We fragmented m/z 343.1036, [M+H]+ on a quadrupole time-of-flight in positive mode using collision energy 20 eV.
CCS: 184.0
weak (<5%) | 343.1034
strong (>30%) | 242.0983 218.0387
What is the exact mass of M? 342.0951. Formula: C17H15FN4OS. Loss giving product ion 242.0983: C2H3N3S. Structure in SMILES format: Cc1cc(NC(=O)c2ccccc2CSc2nnc[nH]2)ccc1F. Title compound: N-(4-fluoro-3-methylphenyl)-2-[(4H-1,2,4-triazol-3-ylsulfanyl)methyl]benzamide.
